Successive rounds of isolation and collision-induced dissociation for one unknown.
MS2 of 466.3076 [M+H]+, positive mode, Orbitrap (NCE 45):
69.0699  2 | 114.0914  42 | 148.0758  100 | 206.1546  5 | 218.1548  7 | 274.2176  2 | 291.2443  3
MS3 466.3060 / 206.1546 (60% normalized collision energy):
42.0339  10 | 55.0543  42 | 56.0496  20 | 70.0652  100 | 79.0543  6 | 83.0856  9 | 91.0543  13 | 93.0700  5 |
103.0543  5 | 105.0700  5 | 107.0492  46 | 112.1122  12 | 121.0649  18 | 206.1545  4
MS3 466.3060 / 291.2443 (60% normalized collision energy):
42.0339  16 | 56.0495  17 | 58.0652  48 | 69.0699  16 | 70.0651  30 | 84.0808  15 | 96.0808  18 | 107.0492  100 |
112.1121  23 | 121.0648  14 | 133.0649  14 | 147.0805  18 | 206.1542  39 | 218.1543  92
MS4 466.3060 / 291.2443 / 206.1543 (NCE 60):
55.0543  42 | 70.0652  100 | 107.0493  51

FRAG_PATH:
C28H40N3O3+, minus C15H20N2O2 gives C13H20NO+
C28H40N3O3+, minus C10H9NO2 gives C18H31N2O+, minus C5H11N gives C13H20NO+
FORMULA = C28H39N3O3
SMILES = CC(C)C(CN1CCC(C)(c2cccc(O)c2)C(C)C1)NC(=O)C1Cc2ccc(O)cc2CN1
NAME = JDTic
